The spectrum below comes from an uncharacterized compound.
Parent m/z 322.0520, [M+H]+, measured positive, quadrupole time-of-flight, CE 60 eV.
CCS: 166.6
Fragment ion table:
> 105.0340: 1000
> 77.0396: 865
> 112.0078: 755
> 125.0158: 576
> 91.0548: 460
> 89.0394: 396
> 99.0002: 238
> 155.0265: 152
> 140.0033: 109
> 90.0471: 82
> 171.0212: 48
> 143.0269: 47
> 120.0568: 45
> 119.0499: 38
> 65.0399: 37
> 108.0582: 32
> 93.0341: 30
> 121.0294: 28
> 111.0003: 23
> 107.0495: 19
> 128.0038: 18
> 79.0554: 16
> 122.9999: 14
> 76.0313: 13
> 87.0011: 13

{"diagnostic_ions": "125.0158 = chlorobenzyl, 77.0396 = phenyl", "formula": "C12H16ClNO5S", "rdbe": "5", "smiles": "COc1cc(C)c(S(=O)(=O)N(C)C(C)C(=O)O)cc1Cl"}
